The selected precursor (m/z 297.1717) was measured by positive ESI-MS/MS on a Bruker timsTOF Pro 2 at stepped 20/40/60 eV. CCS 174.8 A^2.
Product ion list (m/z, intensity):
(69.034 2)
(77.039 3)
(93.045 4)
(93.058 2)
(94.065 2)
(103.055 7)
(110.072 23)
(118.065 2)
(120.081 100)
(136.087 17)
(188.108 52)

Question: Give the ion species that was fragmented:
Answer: [M+H]+
Question: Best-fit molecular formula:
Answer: C17H20N4O
Question: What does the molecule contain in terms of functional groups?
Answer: amide, aniline nitrogen, benzene ring, pyrimidine
Question: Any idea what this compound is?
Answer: N-(4-{1-[(4-methylpyrimidin-2-yl)amino]ethyl}phenyl)cyclopropanecarboxamide
Question: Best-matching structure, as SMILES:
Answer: c1(NC(C)c2ccc(NC(=O)C3CC3)cc2)nccc(C)n1
